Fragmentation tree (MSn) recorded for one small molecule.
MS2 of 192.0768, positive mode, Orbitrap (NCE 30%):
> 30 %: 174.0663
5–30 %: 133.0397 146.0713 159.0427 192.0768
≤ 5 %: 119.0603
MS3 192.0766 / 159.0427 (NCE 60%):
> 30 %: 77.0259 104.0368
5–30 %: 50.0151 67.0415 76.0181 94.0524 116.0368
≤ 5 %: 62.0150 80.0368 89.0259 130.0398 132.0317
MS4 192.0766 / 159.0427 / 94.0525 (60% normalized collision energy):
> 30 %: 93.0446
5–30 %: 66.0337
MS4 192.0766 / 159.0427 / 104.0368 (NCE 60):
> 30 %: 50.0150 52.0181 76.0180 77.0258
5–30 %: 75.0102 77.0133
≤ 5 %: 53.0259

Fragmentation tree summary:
C9H10N3O2+, minus CH5O gives C8H5N3O+, minus C2HNO gives C6H4N2+
Q: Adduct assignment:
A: [M+H]+
Q: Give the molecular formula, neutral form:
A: C9H9N3O2
Q: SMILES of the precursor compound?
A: Cn1cc(-c2c[nH]cc2C(=O)O)cn1
